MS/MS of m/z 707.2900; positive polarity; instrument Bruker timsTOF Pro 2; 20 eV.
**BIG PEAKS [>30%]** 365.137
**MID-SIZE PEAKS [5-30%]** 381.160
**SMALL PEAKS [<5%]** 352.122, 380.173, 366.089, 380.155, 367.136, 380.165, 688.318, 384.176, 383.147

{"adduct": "[2M+Na]+", "formula": "C18H19FN4O2", "rdbe": "11"}
